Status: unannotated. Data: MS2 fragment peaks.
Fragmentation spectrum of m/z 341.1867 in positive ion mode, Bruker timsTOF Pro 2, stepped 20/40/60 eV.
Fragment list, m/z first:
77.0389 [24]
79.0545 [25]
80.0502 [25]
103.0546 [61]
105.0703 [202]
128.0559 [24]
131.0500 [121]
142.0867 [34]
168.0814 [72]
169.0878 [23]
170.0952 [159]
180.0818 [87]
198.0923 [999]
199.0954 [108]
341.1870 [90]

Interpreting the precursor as [M+H]+ gives M = 341.1867 - 1.0073, i.e. 340.1794 Da.
41 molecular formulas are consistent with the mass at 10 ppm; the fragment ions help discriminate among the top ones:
C11H26FN6O3P +1.8 ppm, 83%
C20H24N2O3 +2.1 ppm, 84%
C10H22F2N8O3 +3.3 ppm, 70%
C20H24N2O3 explains the most fragment signal, so it is taken as the formula (+2.1 ppm, 10 rings plus double bonds).
Proposed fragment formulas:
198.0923 C13H12NO+, loss of C7H13NO2
180.0818 C13H10N+, loss of C7H15NO3
170.0952 C12H12N+, loss of C8H13NO3
168.0814 C12H10N+, loss of C8H15NO3
142.0867 C7H12NO2+, loss of C13H13NO
105.0703 C8H9+, loss of C12H16N2O3
103.0546 C8H7+, loss of C12H18N2O3
Q: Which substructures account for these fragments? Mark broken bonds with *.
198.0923 *C(=O)c1cccn1CCc1ccccc1
170.0952 *c1cccn1CCc1ccccc1
168.0814 *c1cccn1CCc1ccccc1
142.0867 *N1CCC(C(=O)OC)CC1
Confirmed: COC(=O)C1CCN(C(=O)c2cccn2CCc2ccccc2)CC1 (C20H24N2O3).
